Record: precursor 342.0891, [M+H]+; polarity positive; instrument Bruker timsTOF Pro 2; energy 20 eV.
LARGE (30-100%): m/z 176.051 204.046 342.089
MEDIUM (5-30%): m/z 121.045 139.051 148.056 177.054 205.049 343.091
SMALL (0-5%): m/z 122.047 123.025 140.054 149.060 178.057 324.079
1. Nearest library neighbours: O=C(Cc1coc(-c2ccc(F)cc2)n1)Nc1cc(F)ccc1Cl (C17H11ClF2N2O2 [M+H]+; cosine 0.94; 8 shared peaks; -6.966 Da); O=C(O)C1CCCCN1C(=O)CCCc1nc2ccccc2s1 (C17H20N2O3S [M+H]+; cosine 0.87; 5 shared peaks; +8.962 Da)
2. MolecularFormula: C17H12FN3O4
3. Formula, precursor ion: C17H13FN3O4+
4. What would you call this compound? 2-[2-(4-fluorophenyl)-1,3-oxazol-4-yl]-N-(4-nitrophenyl)acetamide
5. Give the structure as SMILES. O=C(Cc1coc(-c2ccc(F)cc2)n1)Nc1ccc([N+](=O)[O-])cc1
